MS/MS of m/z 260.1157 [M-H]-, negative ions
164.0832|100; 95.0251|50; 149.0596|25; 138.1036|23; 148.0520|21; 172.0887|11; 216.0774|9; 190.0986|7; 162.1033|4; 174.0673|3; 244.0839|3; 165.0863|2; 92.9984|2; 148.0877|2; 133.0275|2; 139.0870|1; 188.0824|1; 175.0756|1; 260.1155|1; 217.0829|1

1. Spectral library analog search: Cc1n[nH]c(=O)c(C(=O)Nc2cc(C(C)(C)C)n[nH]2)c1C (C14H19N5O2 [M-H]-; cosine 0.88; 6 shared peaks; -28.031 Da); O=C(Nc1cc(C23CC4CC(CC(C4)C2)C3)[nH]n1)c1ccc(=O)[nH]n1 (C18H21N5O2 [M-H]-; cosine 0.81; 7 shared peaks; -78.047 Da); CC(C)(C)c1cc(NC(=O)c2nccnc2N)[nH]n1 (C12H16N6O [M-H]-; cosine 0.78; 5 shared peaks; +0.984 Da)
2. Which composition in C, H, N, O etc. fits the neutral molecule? C12H15N5O2
3. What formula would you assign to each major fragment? 164.0832 C8H10N3O-, 148.0520 C7H6N3O-, 138.1036 C7H12N3-, 95.0251 C4H3N2O-
4. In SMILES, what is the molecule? CC(C)(C)c1cc(NC(=O)c2ccc(=O)[nH]n2)[nH]n1
5. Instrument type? Bruker timsTOF Pro 2
6. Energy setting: 40 eV
7. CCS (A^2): 166.9
